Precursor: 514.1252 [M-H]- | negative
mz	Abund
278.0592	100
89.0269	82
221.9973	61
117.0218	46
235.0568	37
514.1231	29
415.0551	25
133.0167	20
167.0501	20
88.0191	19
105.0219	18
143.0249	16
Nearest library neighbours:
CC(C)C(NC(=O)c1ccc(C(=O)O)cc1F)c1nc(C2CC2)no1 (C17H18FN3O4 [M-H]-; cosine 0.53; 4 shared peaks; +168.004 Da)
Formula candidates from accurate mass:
C25H23F2N3O5S (-0.3 ppm), C27H27ClFNO4S (-1.7 ppm), C22H24F3N3O6S (-2.6 ppm); 227 CHNOPSFCl formulas within 5 ppm
Determine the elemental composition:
C25H23F2N3O5S
In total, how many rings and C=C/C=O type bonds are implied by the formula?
15
Deduced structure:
CC(C)(C)NC(=O)NS(=O)(=O)c1cc(C#N)ccc1Oc1cccc(-c2ccc(OC(F)F)cc2)c1
Instrument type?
Orbitrap ID-X, MSn scans merged into one pseudo-MS2
Which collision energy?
stepped or merged NCE 20/30/40/60
